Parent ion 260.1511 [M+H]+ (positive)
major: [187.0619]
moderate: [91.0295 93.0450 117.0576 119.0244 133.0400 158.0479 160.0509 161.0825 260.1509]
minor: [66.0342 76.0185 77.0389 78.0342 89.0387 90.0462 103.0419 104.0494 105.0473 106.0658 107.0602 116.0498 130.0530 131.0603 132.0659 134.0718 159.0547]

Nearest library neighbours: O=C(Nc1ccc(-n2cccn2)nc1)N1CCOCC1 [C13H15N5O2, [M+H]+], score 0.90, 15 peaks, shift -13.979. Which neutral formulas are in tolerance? C13H17N5O (+2.0 ppm), C12H22ClN3O (-5.1 ppm), C12H21NO5 (+7.1 ppm); 8 CHNOPSFCl formulas within 10 ppm. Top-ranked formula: C13H17N5O. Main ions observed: 187.0619 C9H7N4O+; 161.0825 C8H9N4+; 133.0400 C7H5N2O+; 119.0244 C6H3N2O+; 91.0295 C5H3N2+. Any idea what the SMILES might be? CC(C)CNC(=O)Nc1ccc(-n2cccn2)nc1. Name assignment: 3-(2-methylpropyl)-1-[6-(1H-pyrazol-1-yl)pyridin-3-yl]urea. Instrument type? Bruker timsTOF Pro 2. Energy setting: 20/40/60 eV combined. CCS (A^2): 164.7.
